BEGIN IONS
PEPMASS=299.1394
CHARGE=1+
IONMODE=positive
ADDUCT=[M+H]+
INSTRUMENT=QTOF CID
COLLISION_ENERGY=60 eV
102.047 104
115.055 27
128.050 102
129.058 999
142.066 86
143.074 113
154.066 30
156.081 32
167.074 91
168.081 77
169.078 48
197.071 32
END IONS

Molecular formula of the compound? C17H18N2O3
Top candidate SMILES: CC(CN(C(=O)c1ccc2ncccc2c1)C1CC1)C(=O)O
